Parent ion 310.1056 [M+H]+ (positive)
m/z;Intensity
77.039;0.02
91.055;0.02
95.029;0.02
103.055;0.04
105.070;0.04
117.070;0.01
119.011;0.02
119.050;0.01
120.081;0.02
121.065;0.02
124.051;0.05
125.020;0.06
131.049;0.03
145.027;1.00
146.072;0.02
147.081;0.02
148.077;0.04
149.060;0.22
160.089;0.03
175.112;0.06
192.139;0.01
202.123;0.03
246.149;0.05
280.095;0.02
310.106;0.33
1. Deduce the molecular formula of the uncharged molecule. C16H14F3NO2
2. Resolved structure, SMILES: Cc1ccc(C(=O)NCc2c(F)cc(F)cc2F)cc1CO
3. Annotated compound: 3-(hydroxymethyl)-4-methyl-N-[(2,4,6-trifluorophenyl)methyl]benzamide
4. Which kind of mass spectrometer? Bruker timsTOF Pro 2
5. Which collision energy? 20/40/60 eV combined
6. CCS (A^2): 170.4
